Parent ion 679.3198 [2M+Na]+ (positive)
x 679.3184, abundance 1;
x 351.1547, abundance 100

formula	C16H20N6O2
precursor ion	C32H40N12NaO4+
instrument	Bruker timsTOF Pro 2
collision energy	20 eV
ccs	254.8
